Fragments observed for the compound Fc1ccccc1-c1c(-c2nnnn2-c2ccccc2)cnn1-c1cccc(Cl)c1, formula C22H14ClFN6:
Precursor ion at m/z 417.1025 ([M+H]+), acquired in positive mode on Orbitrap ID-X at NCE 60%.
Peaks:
[65.0384,29]
[77.0384,12]
[92.0493,46]
[95.0489,44]
[105.0445,22]
[129.0100,35]
[131.0602,16]
[139.0056,56]
[232.0324,96]
[233.0948,12]
[236.0743,11]
[298.0543,22]
[333.1133,13]
[334.1211,15]
[338.1088,11]
[374.0848,100]
